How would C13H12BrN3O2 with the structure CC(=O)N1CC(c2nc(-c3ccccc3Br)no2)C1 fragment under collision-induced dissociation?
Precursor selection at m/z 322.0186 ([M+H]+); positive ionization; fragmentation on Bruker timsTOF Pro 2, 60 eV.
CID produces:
MZ	171.0582	154.9503	147.0545	144.0684	118.0520	117.0436	102.0308	90.0351	84.0460	77.0399	76.0312	75.0238
Rel. Int.	9.8	100.0	6.8	9.8	23.3	8.8	10.0	9.8	7.2	6.9	6.9	19.3
assignment	C10H7N2O+	C6H4Br+	C8H7N2O+	C9H8N2+	C7H6N2+	C7H5N2+	-	-	C4H6NO+	C6H5+	C6H4+	C6H3+
